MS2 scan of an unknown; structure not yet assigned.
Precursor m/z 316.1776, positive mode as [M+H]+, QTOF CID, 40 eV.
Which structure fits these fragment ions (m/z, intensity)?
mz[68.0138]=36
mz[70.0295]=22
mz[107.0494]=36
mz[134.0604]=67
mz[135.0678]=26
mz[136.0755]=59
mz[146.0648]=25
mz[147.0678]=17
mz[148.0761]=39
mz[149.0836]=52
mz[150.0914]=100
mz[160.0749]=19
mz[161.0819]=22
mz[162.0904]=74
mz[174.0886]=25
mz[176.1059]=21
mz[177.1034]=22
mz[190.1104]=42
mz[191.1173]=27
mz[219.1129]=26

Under [M+H]+, neutral M equals 316.1776 - 1.0073 = 315.1703 Da.
23 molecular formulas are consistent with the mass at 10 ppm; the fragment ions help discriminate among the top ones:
C13H22FN5O3 -1.1 ppm, 88%
C16H21N5O2 +2.5 ppm, 97%
C14H26N3O3P -2.7 ppm, 91%
C11H22ClN9 +5.2 ppm, 80%
C13H25N5O2S -8.2 ppm, 88%
We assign C16H21N5O2, which fits the MS/MS peaks best (+2.5 ppm; RDBE = 9).
Formulas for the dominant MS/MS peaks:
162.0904 C10H12NO+, loss of C6H10N4O
150.0914 C9H12NO+, loss of C7H10N4O
149.0836 C7H9N4+, loss of C9H13NO2
136.0755 C8H10NO+, loss of C8H12N4O
134.0604 C8H8NO+, loss of C8H14N4O
Everything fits c1(C(=O)N2CCN(c3cccc(OC)c3)CC2)cnnn1CC, a C16H21N5O2 molecule.
